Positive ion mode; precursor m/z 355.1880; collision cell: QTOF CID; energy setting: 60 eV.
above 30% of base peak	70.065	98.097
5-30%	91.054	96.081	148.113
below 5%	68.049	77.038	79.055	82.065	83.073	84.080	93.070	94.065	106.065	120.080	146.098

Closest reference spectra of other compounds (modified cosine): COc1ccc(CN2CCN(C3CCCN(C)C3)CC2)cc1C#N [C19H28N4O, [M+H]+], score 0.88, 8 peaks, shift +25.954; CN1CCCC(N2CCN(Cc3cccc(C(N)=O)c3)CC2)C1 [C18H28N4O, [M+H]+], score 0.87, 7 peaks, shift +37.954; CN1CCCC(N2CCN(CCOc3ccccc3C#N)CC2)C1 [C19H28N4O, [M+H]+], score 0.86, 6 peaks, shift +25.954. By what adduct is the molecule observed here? [M+H]+. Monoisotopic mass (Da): 354.1804. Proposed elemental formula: C18H22N6O2. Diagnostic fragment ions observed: 84.080 = tetrahydropyridinium (piperidine type). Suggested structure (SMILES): o1nc(-c2ccco2)nc1C1CCc2nnn(C3CCN(C)CC3)c2C1.
